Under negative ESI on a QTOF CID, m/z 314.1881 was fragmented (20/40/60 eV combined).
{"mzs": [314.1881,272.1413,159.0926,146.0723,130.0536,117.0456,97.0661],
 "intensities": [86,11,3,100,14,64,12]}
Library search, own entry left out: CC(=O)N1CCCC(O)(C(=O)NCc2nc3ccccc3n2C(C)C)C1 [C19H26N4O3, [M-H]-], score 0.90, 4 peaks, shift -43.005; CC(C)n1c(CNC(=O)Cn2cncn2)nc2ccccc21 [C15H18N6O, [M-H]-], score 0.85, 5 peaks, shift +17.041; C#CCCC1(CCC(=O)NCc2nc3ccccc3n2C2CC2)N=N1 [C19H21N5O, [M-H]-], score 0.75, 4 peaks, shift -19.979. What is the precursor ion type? [M-H]-. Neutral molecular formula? C18H25N3O2. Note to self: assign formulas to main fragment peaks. 146.0723 C8H8N3-, 130.0536 C8H6N2-, 117.0456 C7H5N2-. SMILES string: CC(C)n1c(CNC(=O)C(C)(O)C2CCC2)nc2ccccc21.
